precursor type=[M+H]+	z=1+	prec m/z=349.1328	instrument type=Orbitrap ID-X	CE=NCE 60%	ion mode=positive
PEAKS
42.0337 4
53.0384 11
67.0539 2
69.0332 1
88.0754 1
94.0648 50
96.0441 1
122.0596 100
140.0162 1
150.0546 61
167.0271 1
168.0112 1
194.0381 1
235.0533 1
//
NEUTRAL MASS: 348.1256
PRECURSOR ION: C16H21N4O3S+
FRAGMENTS: 150.0546 C8H8NO2+, 122.0596 C7H8NO+, 94.0648 C6H8N+
FORMULA: C16H20N4O3S
RDBE: 9
GROUPS: amide, tertiary amine, morpholine, thiazole
SMILES: Cc1nc(C2CC2)oc1C(=O)Nc1nc(CN2CCOCC2)cs1
